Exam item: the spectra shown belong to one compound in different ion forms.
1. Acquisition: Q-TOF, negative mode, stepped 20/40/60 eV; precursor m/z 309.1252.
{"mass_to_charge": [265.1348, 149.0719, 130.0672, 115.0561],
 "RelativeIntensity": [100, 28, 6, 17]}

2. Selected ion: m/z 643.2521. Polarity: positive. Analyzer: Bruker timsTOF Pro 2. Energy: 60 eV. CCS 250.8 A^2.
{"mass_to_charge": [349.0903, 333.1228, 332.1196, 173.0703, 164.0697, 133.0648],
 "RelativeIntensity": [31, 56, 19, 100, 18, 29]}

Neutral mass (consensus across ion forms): 310.1325 from 309.1252 as [M-H]-, 310.1314 from 643.2521 as [2M+Na]+
- Which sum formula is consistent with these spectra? C18H18N2O3
- Major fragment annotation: from the [M-H]- precursor, 265.1348 C17H17N2O-; 149.0719 C8H9N2O-; 130.0672 C9H8N-; 115.0561 C9H7-
- Name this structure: 3-(4-ethylpyridine-2-amido)-2,3-dihydro-1H-indene-1-carboxylic acid
- Tentative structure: CCc1ccnc(C(=O)NC2CC(C(=O)O)c3ccccc32)c1
